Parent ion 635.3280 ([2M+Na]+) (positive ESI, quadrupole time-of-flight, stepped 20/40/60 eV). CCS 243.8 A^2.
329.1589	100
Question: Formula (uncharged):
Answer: C15H22N4O3
